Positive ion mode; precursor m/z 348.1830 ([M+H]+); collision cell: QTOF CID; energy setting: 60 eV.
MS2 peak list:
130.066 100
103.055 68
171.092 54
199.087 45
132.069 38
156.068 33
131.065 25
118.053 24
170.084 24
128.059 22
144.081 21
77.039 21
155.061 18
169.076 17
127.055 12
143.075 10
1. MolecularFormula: C20H21N5O
2. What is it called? 2-{1-[4-(3,5-dimethyl-1H-pyrazol-1-yl)benzoyl]pyrrolidin-3-yl}pyrazine
3. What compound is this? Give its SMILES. Cc1cc(C)n(-c2ccc(C(=O)N3CCC(c4cnccn4)C3)cc2)n1
